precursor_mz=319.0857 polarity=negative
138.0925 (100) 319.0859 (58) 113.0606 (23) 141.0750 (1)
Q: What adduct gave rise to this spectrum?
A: [M-H]-
Q: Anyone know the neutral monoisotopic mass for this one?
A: 320.0928
Q: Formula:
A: C16H17ClN2O3
Q: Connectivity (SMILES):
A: O=C(O)C1(NCc2cc(-c3ccc(Cl)cc3)no2)CCCC1
Q: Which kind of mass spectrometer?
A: Bruker timsTOF Pro 2
Q: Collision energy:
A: 20 eV
Q: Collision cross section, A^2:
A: 181.1
